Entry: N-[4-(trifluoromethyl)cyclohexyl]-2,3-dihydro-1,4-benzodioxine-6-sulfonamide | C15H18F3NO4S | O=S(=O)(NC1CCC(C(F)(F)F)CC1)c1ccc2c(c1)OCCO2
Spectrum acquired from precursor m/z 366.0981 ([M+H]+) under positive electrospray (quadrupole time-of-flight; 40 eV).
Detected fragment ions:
135.0444;100
199.0069;37
136.0521;30
107.0131;21
151.0396;16
163.0511;10
216.0332;4
Collision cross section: 179.3
